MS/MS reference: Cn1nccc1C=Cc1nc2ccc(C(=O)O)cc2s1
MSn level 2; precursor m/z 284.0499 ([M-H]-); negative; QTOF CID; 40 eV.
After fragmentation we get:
mz <- c(80.980, 106.996, 213.051, 225.037, 240.060)
abundance <- c(50, 632, 22, 443, 1000)
CCS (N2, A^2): 177.1
